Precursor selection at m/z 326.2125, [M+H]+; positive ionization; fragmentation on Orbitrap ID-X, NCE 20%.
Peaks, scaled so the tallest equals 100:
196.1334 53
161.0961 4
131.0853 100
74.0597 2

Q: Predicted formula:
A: C21H27NO2
Q: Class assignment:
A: Benzenoids / Tetralins
Q: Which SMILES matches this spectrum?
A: CCc1ccccc1OCC(O)CNC1CCCc2ccccc21
